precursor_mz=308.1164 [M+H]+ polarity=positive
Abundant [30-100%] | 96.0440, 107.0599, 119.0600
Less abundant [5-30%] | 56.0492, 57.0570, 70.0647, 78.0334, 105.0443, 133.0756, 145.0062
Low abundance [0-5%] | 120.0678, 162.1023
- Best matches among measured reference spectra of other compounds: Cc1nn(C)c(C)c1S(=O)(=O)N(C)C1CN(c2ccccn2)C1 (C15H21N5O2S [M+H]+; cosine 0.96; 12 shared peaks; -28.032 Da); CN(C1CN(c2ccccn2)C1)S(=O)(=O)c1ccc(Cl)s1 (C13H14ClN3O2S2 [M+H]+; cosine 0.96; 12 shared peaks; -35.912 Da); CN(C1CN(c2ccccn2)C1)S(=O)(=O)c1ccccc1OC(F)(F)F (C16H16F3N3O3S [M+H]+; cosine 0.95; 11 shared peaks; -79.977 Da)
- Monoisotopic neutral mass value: 307.1103
- What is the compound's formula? C13H17N5O2S
- Precursor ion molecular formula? C13H18N5O2S+
- Which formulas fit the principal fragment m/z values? 133.0756 C8H9N2+, 119.0600 C7H7N2+, 107.0599 C6H7N2+
- Anyone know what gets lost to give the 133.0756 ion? C5H9N3O2S
- SMILES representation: CN(C1CN(c2ccccn2)C1)S(=O)(=O)c1cnn(C)c1
- MS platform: Orbitrap ID-X
- Collision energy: NCE 60%
